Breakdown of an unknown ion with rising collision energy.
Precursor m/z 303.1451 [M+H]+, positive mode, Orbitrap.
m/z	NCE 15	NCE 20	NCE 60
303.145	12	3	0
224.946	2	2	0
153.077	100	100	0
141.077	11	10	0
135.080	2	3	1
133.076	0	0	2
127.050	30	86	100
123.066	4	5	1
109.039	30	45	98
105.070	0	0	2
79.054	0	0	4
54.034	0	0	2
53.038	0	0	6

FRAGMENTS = 153.077 C6H9N4O+, 141.077 C5H9N4O+, 109.039 C5H5N2O+
FORMULA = C15H18N4O3
SMILES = CCc1ccc(OCC(=O)NNC(=O)c2cc(C)[nH]n2)cc1
